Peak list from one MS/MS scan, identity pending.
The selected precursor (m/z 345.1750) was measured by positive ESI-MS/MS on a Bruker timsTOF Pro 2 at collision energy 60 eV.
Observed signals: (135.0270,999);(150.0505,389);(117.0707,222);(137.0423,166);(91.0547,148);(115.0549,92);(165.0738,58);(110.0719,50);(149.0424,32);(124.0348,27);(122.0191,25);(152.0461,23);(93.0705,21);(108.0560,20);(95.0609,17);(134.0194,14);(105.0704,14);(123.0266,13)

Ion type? [M+H]+
What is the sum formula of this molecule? C18H24N4OS
Inferred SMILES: c1(SC)ccccc1CC(C)NC1CCN(c2cnn(C)c2)C1=O
